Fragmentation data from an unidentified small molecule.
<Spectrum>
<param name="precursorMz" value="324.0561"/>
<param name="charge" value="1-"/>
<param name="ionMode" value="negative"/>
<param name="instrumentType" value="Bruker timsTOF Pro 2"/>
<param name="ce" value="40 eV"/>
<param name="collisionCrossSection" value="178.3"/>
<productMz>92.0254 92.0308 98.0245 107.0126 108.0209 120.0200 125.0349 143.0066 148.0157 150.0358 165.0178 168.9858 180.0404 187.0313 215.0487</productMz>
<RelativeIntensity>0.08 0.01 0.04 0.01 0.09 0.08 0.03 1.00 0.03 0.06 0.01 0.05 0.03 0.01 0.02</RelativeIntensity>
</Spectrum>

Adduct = [M-H]-
Formula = C14H13ClFN3O3
Groups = ester, amide, methoxy, benzene ring, pyrazole, aryl fluoride, aryl chloride
Smiles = COC(=O)Cn1cc(NC(=O)Cc2ccc(F)cc2Cl)cn1
Name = methyl 2-{4-[2-(2-chloro-4-fluorophenyl)acetamido]-1H-pyrazol-1-yl}acetate
